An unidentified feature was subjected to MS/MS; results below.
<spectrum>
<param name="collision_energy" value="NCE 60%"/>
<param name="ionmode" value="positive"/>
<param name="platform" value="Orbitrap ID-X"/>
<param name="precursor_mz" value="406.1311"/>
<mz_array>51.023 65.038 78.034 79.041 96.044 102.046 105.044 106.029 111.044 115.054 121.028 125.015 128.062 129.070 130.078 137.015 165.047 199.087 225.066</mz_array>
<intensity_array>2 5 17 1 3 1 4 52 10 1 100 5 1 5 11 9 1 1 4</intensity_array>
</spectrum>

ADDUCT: [M+H]+
FORMULA: C23H20ClN3O2
SMILES: O=C(NCC1(c2ccc(Cl)cc2)CC1)c1ccc(NC(=O)c2ccncc2)cc1
